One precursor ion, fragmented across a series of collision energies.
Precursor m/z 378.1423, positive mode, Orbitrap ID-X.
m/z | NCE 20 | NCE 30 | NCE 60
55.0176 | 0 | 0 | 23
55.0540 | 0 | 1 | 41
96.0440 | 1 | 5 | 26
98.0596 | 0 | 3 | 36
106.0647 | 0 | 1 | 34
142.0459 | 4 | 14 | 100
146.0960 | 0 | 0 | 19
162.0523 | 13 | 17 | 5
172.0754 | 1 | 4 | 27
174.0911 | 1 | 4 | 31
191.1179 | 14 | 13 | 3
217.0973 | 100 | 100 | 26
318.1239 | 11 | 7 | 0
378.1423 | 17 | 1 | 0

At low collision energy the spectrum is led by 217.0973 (C12H13N2O2+); at high energy, 142.0459 (C7H6F2N+) takes over.
{"adduct": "[M+H]+", "formula": "C19H18F3N3O2", "smiles": "O=C(NCC1CC(=O)N(c2ccccc2)C1)Nc1ccccc1C(F)(F)F"}
